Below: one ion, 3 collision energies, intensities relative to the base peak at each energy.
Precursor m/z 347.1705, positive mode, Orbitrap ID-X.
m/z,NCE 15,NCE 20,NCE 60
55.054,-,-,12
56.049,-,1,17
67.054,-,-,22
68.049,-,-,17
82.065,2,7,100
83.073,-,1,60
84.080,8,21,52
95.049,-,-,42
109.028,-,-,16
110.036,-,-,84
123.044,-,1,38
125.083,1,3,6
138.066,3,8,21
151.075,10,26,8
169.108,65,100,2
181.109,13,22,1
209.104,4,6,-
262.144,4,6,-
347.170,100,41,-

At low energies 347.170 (C17H23N4O4+) dominates the spectrum; 82.065 (C5H8N+) does so at high energies.
Adduct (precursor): [M+H]+. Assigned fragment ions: 181.109 C8H13N4O+; 169.108 C7H13N4O+; 151.075 C9H11O2+; 138.066 C6H8N3O+; 123.044 C7H7O2+; 109.028 C6H5O2+; 95.049 C6H7O+; 84.080 C5H10N+. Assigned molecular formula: C17H22N4O4. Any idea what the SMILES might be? CCOc1ccc(OCC(=O)N2CCC(n3cn[nH]c3=O)CC2)cc1.
